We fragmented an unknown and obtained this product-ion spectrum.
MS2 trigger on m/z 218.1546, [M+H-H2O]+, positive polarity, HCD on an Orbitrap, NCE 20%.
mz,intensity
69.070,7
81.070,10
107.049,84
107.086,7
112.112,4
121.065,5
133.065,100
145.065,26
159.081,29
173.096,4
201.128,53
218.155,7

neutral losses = H3N (ammonia) to 201.128
formula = C14H21NO2
smiles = NCC(c1ccc(O)cc1)C1(O)CCCCC1
